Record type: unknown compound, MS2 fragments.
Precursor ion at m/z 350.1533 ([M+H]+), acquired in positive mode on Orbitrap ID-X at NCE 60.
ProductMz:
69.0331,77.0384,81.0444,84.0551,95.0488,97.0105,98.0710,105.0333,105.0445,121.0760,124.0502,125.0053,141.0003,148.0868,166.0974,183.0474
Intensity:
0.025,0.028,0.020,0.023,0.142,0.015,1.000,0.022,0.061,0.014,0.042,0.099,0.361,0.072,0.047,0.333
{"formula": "C17H23N3O3S", "smiles": "Cc1cc(NC(=O)CCCS(=O)(=O)c2ccccc2)n(C(C)C)n1"}
